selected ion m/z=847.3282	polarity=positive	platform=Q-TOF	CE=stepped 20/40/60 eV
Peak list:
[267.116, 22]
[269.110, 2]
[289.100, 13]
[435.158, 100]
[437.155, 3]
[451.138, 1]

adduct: [2M+Na]+
formula: C20H24N6O2S
groups: aniline nitrogen, sulfonamide, benzene ring
smiles: CCN(CC)S(=O)(=O)c1ccc2c(c1)CCN2Cc1nnnn1-c1ccccc1
